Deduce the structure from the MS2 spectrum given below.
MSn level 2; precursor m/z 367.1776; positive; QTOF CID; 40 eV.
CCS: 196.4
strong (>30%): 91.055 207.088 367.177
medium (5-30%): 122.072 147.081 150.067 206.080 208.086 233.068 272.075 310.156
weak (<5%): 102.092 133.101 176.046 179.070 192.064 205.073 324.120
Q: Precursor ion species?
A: [M+H]+
Q: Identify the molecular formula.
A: C20H22N4O3
Q: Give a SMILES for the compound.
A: CCCC(C(=O)Nc1cnc2c(c1)c(=O)n(C)c(=O)n2C)c1ccccc1
